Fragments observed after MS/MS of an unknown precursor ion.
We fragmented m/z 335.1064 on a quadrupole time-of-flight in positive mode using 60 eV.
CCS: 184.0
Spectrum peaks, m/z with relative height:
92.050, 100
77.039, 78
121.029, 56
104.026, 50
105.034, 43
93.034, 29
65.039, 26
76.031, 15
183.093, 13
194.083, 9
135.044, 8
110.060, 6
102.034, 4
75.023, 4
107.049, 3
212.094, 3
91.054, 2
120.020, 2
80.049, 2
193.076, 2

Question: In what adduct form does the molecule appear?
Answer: [M+H]+
Question: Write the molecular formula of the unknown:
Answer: C16H18N2O4S
Question: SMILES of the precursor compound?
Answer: COCCS(=O)(=O)c1ccc(C(=O)Nc2cccc(C)n2)cc1
